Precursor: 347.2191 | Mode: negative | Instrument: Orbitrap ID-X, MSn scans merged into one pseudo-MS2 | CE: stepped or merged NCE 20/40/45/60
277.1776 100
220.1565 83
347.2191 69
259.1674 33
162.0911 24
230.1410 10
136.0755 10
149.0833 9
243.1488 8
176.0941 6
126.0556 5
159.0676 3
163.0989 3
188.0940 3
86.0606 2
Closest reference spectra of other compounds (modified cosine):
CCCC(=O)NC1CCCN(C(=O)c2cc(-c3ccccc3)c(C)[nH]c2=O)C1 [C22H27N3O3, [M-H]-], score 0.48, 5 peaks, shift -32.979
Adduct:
[M-H]-
What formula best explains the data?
C17H28N6O2
Can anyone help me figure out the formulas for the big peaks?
277.1776 C13H21N6O-, 259.1674 C13H19N6-, 230.1410 C12H16N5-, 220.1565 C11H18N5-, 162.0911 C8H10N4-
Resolved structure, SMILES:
CCCC(=O)NCC(=O)Nc1c(C)nc(N2CCN(C)CC2)nc1C
